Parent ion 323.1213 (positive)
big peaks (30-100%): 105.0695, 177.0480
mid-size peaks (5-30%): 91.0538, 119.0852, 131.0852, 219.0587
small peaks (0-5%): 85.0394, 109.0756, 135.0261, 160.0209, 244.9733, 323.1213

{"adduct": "[M+H]+", "candidate_formulas": "C13H17F3N2O4 (-0.1 ppm), C19H18N2OS (+0.1 ppm), C9H16F2N8OS (+1.4 ppm), C7H18F3N6O3P (+3.1 ppm); 30 CHNOPSFCl formulas within 5 ppm", "formula": "C19H18N2OS", "fragments": "219.0587 C11H11N2OS+, 177.0480 C9H9N2S+, 119.0852 C9H11+, 105.0695 C8H9+, 91.0538 C7H7+", "rdbe": "12", "smiles": "CC(CC=NNC(=O)c1csc2ccccc12)c1ccccc1", "instrument": "Orbitrap ID-X", "collision_energy": "NCE 30%"}
